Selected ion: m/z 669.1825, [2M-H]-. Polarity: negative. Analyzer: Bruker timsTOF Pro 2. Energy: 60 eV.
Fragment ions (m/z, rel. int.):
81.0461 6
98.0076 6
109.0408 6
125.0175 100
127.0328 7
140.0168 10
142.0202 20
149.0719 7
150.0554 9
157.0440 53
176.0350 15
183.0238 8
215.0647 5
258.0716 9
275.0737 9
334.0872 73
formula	C15H17N3O4S
name	4-{[({[2-(methoxymethyl)-1,3-thiazol-4-yl]methyl}carbamoyl)amino]methyl}benzoic acid
smiles	COCc1nc(CNC(=O)NCc2ccc(C(=O)O)cc2)cs1
